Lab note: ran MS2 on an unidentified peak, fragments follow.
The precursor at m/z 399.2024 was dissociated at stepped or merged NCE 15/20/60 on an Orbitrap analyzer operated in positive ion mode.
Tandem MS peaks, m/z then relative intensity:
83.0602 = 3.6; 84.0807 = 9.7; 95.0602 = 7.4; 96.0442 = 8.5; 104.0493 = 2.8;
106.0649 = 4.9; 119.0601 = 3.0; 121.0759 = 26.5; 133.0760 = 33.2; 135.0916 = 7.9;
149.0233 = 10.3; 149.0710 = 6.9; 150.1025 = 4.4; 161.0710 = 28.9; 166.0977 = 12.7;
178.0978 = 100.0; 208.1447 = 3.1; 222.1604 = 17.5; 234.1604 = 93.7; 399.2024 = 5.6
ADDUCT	[M+H]+
FORMULA	C21H26N4O4
SMILES	Cn1cc(C2C(CNC(=O)c3cccc(C(=O)O)c3)CC(=O)N2C(C)(C)C)cn1
